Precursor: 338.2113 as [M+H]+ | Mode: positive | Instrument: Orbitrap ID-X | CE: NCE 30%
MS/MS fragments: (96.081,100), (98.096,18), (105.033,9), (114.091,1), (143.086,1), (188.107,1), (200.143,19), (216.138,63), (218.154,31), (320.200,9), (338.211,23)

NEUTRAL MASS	337.2042
FORMULA	C22H27NO2
DIAGNOSTIC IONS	105.033 = benzoyl
CLASS	Carbonyl compounds
NP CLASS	Alkaloids > Lysine alkaloids > Piperidine alkaloids
SMILES	CN1C(CC(=O)c2ccccc2)CCCC1CC(O)c1ccccc1
NAME	lobeline
